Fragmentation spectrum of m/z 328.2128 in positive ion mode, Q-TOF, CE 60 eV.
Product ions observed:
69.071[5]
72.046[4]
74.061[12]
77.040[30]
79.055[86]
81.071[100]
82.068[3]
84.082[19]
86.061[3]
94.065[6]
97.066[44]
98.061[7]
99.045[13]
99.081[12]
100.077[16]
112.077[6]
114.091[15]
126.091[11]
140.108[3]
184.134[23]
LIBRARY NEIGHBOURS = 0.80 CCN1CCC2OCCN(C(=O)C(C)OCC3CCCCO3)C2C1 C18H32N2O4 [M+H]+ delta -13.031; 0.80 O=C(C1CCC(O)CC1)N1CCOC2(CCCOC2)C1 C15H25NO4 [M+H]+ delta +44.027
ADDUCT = [M+H]+
FORMULA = C17H29NO5
FRAGMENTS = 184.134 C10H18NO2+; 97.066 C6H9O+; 81.071 C6H9+; 79.055 C6H7+; 77.040 C6H5+
NAME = 1-{1,8-dioxa-4-azaspiro[5.5]undecan-4-yl}-2-[(oxan-2-yl)methoxy]propan-1-one
SMILES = CC(OCC1CCCCO1)C(=O)N1CCOC2(CCCOC2)C1
